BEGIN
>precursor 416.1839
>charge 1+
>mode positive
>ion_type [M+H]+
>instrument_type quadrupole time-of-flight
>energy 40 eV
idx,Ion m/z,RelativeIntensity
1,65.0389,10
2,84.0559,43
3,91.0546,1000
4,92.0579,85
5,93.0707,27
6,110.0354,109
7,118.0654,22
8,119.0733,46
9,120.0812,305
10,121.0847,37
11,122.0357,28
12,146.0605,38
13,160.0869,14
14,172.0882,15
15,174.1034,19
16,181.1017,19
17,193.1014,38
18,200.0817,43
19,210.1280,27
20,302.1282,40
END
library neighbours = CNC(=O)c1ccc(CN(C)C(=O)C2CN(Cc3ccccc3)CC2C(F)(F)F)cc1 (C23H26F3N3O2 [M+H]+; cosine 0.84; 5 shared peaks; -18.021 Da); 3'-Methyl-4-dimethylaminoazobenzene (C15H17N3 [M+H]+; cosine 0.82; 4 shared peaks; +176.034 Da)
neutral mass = 415.1757
candidate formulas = C21H34ClNOS2 (-1.0 ppm), C22H21N7O2 (+2.3 ppm), C17H29F4N3S2 (+6.6 ppm); 114 CHNOPSFCl formulas within 10 ppm
formula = C22H21N7O2
fragments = 200.0817 C11H10N3O+, 120.0812 C8H10N+, 119.0733 C8H9N+, 110.0354 C4H4N3O+, 91.0546 C7H7+
smiles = C(=O)(Nc1ccnn1Cc1ccccc1)C(=O)NCc1ccc(Cn2cncn2)cc1
